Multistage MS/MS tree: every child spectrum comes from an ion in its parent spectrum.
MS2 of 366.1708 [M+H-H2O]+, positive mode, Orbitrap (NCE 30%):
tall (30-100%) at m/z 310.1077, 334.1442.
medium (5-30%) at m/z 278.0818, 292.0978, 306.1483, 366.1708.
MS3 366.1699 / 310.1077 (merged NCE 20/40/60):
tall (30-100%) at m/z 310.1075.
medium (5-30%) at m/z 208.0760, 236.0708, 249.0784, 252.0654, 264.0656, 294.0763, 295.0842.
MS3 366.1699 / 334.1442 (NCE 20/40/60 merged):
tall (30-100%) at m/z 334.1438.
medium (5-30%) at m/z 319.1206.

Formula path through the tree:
C22H24NO4+, minus C4H8 gives C18H16NO4+
C22H24NO4+, minus CH4O gives C21H20NO3+
FORMULA: C22H25NO5
NAME: peniprequinolone
SMILES: c1(CC=C(C)C)ccc2c(c1O)C(O)(c1ccc(OC)cc1)C(OC)C(=O)N2
MAIN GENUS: Penicillium
